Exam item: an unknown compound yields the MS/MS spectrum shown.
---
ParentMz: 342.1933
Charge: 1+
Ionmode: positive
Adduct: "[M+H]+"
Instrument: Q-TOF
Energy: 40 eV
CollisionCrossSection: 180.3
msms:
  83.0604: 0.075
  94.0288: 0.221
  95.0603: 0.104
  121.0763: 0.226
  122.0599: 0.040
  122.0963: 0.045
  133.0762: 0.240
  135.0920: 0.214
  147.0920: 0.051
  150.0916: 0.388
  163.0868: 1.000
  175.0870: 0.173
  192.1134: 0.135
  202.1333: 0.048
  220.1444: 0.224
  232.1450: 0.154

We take [M+H]+, so the intact neutral weighs 342.1933 - 1.0073 = 341.1860 Da.
Neutral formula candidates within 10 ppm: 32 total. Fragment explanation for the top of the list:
C15H24FN5O3 -0.9 ppm, 99%
C16H28N3O3P -2.4 ppm, 97%
C18H23N5O2 +2.5 ppm, 97%
C15H27N5O2S -7.4 ppm, 97%
Candidate C18H23N5O2 preferred (+2.5 ppm, RDBE 10); candidates such as C15H24FN5O3 achieve the same coverage only with more heteroatom kinds.
Fragment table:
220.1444 C12H18N3O+, loss of C6H6N2O
163.0868 C9H11N2O+, loss of C9H13N3O
150.0916 C9H12NO+, loss of C9H12N4O
133.0762 C8H9N2+, loss of C10H15N3O2
121.0763 C7H9N2+, loss of C11H15N3O2
Substructure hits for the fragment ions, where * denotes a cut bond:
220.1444 *C1CCC(=O)N(C2CC2)C1c1nccn1C
163.0868 *CCC(*)CNC(=O)c1cc[nH]c1
150.0916 *CC1CCC(=O)N(C2CC2)C1*
Candidate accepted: Cn1ccnc1C1C(CNC(=O)c2cc[nH]c2)CCC(=O)N1C1CC1, C18H23N5O2.
Record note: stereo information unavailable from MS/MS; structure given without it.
